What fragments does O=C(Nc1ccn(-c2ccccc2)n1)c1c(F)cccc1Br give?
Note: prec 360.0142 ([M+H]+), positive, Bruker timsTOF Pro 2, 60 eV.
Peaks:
high [>30%]: 89.039 116.050 142.053 [C9H6N2+] 172.940 [C6H3BrF+] 200.935 [C7H3BrFO+]. mid [5-30%]: 94.022 [C6H3F+] 115.042 115.055 342.004 [C16H10BrFN3+].
